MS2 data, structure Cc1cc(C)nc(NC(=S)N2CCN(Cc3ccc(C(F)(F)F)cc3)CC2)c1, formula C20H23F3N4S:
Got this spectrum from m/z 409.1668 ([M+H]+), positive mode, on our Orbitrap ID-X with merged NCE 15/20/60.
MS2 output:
strong (>30%): 165.0483 [C8H9N2S+]
medium (5-30%): 106.0652 [C7H8N+] 124.0758 159.0419 [C8H6F3+] 245.1264 [C12H16F3N2+]
weak (<5%): 79.0542 [C6H7+] 85.0760 [C4H9N2+]
